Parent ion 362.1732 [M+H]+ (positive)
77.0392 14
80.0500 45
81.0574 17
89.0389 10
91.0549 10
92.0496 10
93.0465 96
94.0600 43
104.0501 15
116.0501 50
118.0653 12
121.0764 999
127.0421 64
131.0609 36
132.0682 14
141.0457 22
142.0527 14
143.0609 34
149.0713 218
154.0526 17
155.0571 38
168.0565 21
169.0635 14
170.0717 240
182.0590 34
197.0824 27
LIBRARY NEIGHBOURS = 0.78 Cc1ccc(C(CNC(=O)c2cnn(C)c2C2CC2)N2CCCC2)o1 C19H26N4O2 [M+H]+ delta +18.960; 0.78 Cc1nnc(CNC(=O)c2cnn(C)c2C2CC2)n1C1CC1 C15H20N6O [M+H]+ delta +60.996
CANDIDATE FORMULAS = C18H23F4NO2 (-1.6 ppm), C19H19N7O (+2.3 ppm), C15H27ClF3NO3 (+7.7 ppm); 60 CHNOPSFCl formulas within 10 ppm
FORMULA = C19H19N7O
SMILES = Cc1nccc(CCC(=O)Nc2n[nH]c3c2c(-c2ccccc2)nn3C)n1
INSTRUMENT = Bruker timsTOF Pro 2
COLLISION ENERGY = 60 eV
CCS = 175.0
